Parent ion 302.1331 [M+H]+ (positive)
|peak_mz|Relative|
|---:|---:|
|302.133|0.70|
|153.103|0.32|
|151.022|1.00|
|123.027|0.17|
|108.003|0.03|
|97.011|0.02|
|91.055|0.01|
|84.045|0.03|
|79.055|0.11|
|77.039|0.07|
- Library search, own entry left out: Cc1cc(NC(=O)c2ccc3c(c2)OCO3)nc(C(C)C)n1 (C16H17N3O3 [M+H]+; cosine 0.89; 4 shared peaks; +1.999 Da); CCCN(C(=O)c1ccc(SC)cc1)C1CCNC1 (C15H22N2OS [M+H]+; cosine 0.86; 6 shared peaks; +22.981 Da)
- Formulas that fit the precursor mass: C16H19N3OS (+3.1 ppm), C15H21ClFNO2 (+4.4 ppm), C17H20NO2P (+8.8 ppm); 31 CHNOPSFCl formulas within 10 ppm
- Proposed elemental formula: C16H19N3OS
- Inferred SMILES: CSc1ccc(C(=O)Nc2cc(C)nc(C(C)C)n2)cc1
- Which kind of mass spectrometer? Bruker timsTOF Pro 2
- Energy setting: 20/40/60 eV combined
- CCS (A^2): 180.9
